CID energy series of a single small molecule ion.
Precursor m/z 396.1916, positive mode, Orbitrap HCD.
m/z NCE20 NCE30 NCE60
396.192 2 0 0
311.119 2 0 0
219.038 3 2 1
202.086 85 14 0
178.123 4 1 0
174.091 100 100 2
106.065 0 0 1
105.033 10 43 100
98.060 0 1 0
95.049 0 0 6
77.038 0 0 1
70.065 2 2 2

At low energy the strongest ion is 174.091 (C11H12NO+), but at high energy 105.033 (C7H5O+) outgrows it.
Which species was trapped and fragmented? [M+H]+. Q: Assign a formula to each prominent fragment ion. 202.086 C12H12NO2+; 174.091 C11H12NO+; 105.033 C7H5O+. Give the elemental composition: C22H25N3O4. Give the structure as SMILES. O=C(NC1CCN(C(=O)c2ccoc2)CC1)C1CCCN1C(=O)c1ccccc1.
